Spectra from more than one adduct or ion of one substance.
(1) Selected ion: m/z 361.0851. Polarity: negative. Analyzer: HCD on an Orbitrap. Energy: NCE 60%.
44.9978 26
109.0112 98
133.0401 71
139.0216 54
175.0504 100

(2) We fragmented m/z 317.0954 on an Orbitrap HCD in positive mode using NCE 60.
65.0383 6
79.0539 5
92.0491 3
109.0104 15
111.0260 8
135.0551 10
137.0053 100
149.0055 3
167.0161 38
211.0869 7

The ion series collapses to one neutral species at 316.0869 from 361.0851 as [M+HCOO]-, 316.0881 from 317.0954 as [M+H]+.
Q: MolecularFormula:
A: C16H16N2O3S
Q: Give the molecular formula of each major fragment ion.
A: from the [M+H]+ precursor, 167.0161 C8H7O2S+, 137.0053 C7H5OS+, 135.0551 C7H7N2O+, 111.0260 C6H7S+, 109.0104 C6H5S+
Q: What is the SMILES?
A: CC(=O)Nc1cccc(NC(=O)c2cc3c(s2)CCOC3)c1
